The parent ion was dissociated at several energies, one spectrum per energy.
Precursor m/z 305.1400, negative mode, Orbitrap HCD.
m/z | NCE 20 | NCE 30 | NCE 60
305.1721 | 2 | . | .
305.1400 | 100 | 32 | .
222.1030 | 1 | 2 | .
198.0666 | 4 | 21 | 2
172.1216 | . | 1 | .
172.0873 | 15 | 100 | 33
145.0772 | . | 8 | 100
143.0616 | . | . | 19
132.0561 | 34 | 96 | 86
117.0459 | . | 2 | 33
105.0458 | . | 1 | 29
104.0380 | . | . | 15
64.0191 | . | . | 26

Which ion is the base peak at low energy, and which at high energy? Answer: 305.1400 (C18H17N4O-) and 145.0772 (C9H9N2-), respectively.
1. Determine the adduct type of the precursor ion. [M-H]-
2. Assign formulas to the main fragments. 198.0666 C11H8N3O-; 172.0873 C10H10N3-; 145.0772 C9H9N2-; 143.0616 C9H7N2-; 132.0561 C7H6N3-; 117.0459 C7H5N2-; 105.0458 C6H5N2-; 104.0380 C6H4N2-
3. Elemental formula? C18H18N4O
4. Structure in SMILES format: Cc1cc(NC2CCC(=O)NC2c2ccccc2)ncc1C#N
